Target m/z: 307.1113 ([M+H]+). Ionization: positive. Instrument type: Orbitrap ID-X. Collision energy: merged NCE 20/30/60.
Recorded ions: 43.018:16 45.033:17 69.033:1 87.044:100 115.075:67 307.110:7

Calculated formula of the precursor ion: C15H19N2O3S+. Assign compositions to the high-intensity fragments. 115.075 C6H11O2+, 87.044 C4H7O2+, 45.033 C2H5O+, 43.018 C2H3O+. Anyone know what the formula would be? C15H18N2O3S. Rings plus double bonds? 8. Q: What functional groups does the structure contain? ester, thioether, benzene ring, pyrimidine. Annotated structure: CCOC(=O)CCCSc1nc2ccccc2c(=O)n1C.
